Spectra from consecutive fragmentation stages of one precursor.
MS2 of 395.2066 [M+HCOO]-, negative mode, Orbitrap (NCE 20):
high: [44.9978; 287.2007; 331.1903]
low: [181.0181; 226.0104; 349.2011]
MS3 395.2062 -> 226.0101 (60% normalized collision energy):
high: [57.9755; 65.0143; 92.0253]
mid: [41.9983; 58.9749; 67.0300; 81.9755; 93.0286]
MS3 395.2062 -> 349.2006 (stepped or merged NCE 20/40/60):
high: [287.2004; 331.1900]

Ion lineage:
C21H31O7- -(CH2O2)-> C20H29O5-
{"formula": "C20H30O5", "class": "Gamma butyrolactones", "name": "Andrographolide", "smiles": "C=C1CCC2C(C)(CO)C(O)CCC2(C)C1CC=C1C(=O)OCC1O", "main_family": "Acanthaceae"}
